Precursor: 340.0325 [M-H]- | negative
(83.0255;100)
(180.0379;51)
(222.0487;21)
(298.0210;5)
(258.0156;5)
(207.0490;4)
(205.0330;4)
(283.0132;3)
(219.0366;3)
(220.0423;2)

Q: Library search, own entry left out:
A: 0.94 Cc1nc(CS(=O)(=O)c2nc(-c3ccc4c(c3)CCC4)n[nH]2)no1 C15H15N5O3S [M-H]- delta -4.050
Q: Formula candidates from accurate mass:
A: C20H5F2N3O (-0.9 ppm), C12H9F2N5O3S (+1.1 ppm), C16H14Cl2FNO2 (+3.6 ppm), C10H9ClFN9S (+6.9 ppm), C15H11F3NO3P (-9.1 ppm); 109 CHNOPSFCl formulas within 10 ppm
Q: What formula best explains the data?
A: C12H9F2N5O3S
Q: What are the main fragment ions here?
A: 298.0210 C10H6F2N5O2S-; 258.0156 C9H6F2N3O2S-; 180.0379 C8H4F2N3-; 83.0255 C3H3N2O-
Q: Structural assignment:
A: Cc1nc(CS(=O)(=O)c2nc(-c3cc(F)cc(F)c3)n[nH]2)no1
Q: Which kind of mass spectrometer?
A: Bruker timsTOF Pro 2
Q: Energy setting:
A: 40 eV
Q: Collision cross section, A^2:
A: 171.8
